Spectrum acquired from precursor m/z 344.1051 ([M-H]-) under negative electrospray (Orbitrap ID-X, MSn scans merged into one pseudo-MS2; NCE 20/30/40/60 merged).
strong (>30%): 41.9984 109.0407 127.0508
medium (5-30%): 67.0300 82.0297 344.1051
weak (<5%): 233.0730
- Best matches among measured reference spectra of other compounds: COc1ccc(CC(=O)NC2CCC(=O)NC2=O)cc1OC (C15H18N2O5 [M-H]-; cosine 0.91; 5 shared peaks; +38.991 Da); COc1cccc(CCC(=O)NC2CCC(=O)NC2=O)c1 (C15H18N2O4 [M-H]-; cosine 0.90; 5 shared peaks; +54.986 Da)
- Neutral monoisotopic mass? 345.1125
- Give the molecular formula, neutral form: C17H16FN3O4
- Determine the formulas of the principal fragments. 233.0730 C12H10FN2O2-, 127.0508 C5H7N2O2-, 109.0407 C5H5N2O-, 82.0297 C4H4NO-, 67.0300 C3H3N2-, 41.9984 CNO-
- Rings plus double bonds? 11
- Structural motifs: amide; imide; benzene ring; aryl fluoride
- 2D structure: O=C1CCC(NC(=O)CCc2ncc(-c3ccc(F)cc3)o2)C(=O)N1
